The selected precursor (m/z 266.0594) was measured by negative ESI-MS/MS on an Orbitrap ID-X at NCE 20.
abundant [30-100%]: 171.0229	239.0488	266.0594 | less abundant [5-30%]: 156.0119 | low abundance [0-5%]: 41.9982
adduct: [M-H]-
precursor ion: C11H12N3O3S-
formula: C11H13N3O3S
class: Benzenoids > Benzene and substituted derivatives > Benzenesulfonamides
groups: aniline nitrogen; sulfonamide; benzene ring
smiles: Cc1noc(NS(=O)(=O)c2ccc(N)cc2)c1C
name: sulfisoxazole
